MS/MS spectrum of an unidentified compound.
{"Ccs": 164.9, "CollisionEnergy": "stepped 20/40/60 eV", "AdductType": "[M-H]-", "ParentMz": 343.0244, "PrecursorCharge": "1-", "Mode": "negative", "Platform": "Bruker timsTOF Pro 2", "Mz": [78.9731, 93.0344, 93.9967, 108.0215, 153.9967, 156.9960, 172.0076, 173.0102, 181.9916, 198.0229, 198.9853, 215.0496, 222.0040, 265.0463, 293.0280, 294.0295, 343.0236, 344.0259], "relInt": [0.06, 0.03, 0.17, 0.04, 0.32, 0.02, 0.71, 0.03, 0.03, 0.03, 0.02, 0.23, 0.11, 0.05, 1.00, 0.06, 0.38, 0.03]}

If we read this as [M-H]-, the neutral should be 343.0244 + 1.0073 = 344.0317 Da.
We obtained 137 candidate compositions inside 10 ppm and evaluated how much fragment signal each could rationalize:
C10H14F2N2O5S2 +1.3 ppm, 99%
C11H10FN4O6P -1.5 ppm, 99%
C12H11F2N4O2PS +2.4 ppm, 99%
The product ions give C10H14F2N2O5S2 and C11H10FN4O6P the same support; formula: C10H14F2N2O5S2 (+1.3 ppm, RDBE 4).
Which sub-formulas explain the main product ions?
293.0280 C9H13N2O5S2-, loss of CF2
215.0496 C8H11N2O3S-, loss of C2H2F2O2S
172.0076 C6H6NO3S-, loss of C4H7F2NO2S
153.9967 C6H4NO2S-, loss of C4H9F2NO3S
93.9967 CH4NO2S-, loss of C9H9F2NO3S
For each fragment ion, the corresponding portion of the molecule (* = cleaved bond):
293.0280 *Oc1ccccc1S(=O)(=O)NCCNS(C)(=O)=O
215.0496 *NCCNS(=O)(=O)c1ccccc1O*
172.0076 *NS(=O)(=O)c1ccccc1O*
153.9967 *NS(=O)(=O)c1ccccc1*
Correct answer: CS(=O)(=O)NCCNS(=O)(=O)c1ccccc1OC(F)F with formula C10H14F2N2O5S2
